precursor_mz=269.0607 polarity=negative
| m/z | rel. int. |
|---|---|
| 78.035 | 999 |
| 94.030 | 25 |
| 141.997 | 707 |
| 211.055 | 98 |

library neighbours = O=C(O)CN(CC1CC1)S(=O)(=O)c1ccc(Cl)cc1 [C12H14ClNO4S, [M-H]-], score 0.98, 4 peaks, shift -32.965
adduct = [M-H]-
formula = C11H14N2O4S
precursor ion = C11H13N2O4S-
fragments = 211.055 C9H11N2O2S-, 141.997 C5H4NO2S-, 78.035 C5H4N-
smiles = O=C(O)CN(CC1CC1)S(=O)(=O)c1cccnc1
instrument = Bruker timsTOF Pro 2
collision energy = 40 eV
ccs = 157.6
